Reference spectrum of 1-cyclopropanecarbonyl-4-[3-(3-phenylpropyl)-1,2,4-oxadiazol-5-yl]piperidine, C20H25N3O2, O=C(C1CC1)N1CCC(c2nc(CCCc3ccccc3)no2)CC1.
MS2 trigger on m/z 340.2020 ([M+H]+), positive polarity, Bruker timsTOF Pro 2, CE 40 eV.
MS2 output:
69.034 14 C4H5O+
84.082 41 C5H10N+
94.066 9 C6H8N+
112.076 68 C6H10NO+
144.081 20
161.108 100 C10H13N2+
272.177 32 C16H22N3O+
